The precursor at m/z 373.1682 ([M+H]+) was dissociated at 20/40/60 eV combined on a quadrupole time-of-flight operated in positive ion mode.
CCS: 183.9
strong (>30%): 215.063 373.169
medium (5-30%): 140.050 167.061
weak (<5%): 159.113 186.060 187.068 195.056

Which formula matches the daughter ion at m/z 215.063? C12H8FN2O+
Which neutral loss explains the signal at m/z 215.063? C7H14N2O2
What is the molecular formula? C19H21FN4O3
Double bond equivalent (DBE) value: 11
Which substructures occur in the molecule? amide; aniline nitrogen; benzene ring; pyridine; morpholine; aryl fluoride
Which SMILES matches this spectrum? CC(=O)NCC1CN(C(=O)c2cccnc2Nc2ccccc2F)CCO1
